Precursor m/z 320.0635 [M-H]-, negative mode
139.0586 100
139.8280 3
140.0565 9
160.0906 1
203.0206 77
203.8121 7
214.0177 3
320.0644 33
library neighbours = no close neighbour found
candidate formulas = C12H19NO5S2 (+1.0 ppm), C8H15F3N3O5P (+2.0 ppm), C8H13ClFN9S (+6.4 ppm); 72 CHNOPSFCl formulas within 10 ppm
formula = C12H19NO5S2
groups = carboxylic acid; alcohol; sulfonamide; thiophene
smiles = CC(O)C(NS(=O)(=O)c1ccc(C(C)(C)C)s1)C(=O)O
name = (2S,3S)-2-(5-tert-butylthiophene-2-sulfonamido)-3-hydroxybutanoic acid
instrument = Bruker timsTOF Pro 2
collision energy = 20/40/60 eV combined
ccs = 171.7
